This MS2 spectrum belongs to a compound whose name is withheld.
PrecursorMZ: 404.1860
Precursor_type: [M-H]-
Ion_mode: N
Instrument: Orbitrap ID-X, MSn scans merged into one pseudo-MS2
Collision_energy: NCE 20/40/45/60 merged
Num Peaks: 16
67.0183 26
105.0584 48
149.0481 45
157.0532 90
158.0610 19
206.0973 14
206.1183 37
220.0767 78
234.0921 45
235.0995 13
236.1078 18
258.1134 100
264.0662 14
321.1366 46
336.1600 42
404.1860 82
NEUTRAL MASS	405.1940
PRECURSOR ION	C25H26NO4-
FRAGMENTS	258.1134 C15H16NO3-; 220.0767 C15H10NO-; 157.0532 C10H7NO-
FORMULA	C25H27NO4
RDBE	13
GROUPS	ester; ketone; benzene ring; furan
SMILES	CCCCOC(=O)C1=C(C)NC2=C(C(=O)CC(c3ccccc3)C2)C1c1ccco1
